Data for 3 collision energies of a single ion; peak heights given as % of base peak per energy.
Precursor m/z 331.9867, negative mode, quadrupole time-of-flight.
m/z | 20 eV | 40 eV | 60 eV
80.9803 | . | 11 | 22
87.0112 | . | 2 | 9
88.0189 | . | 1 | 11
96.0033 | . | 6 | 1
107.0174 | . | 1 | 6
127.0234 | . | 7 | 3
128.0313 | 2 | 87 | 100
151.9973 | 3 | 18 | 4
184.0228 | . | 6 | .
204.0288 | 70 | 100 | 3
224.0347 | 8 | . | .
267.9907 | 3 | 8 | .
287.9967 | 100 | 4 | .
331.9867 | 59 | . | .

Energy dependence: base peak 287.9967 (C11H8F2NO2S2-) at low CE -> 128.0313 (C6H4F2N-) at high CE.
1. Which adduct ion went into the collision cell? [M-H]-
2. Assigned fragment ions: 287.9967 C11H8F2NO2S2-; 128.0313 C6H4F2N-; 88.0189 C6H2N-; 80.9803 C4HS-
3. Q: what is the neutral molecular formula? C12H9F2NO4S2
4. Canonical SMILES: Cc1cc(S(=O)(=O)Nc2c(F)cccc2F)sc1C(=O)O
